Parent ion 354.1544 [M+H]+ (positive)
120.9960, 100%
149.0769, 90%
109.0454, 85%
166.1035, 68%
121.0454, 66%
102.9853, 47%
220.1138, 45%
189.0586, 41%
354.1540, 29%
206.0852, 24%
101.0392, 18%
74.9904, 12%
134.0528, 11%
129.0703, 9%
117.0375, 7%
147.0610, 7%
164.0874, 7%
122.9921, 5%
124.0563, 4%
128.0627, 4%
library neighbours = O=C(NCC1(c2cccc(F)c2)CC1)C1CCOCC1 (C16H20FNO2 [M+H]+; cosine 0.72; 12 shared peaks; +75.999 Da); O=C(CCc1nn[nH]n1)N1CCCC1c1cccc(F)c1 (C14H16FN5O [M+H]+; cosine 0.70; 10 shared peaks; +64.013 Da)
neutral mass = 353.1461
formula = C18H24FNO3S
precursor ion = C18H25FNO3S+
diagnostic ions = 109.0454 = fluorobenzyl
smiles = c1cc(F)ccc1C1(CNC(=O)CCS(=O)(=O)C2CCCC2)CC1
instrument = Bruker timsTOF Pro 2
collision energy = stepped 20/40/60 eV
ccs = 183.7
